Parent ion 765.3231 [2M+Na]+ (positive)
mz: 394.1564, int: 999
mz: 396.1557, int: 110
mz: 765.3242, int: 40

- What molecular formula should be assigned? C20H25N3O2S
- Parent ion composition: C40H50N6NaO4S2+
- What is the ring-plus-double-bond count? 10
- Which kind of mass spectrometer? Bruker timsTOF Pro 2
- CE: 20 eV
- Collision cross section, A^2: 265.3
